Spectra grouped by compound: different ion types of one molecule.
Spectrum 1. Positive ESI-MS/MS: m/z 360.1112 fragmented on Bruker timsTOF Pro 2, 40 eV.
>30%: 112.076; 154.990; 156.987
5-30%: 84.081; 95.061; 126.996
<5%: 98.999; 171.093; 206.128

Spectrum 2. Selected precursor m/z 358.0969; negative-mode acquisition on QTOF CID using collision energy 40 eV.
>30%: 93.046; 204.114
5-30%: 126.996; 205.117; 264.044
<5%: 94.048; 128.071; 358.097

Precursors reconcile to 359.1039 from 360.1112 as [M+H]+, 359.1042 from 358.0969 as [M-H]-.
formula: C18H18ClN3O3
fragments: from the [M+H]+ precursor, 154.990 C7H4ClO2+; 126.996 C6H4ClO+; 112.076 C6H10NO+; 95.061 C5H7N2+; 84.081 C5H10N+
smiles: O=C(Nc1ccccn1)C1CCN(C(=O)c2ccc(O)c(Cl)c2)CC1
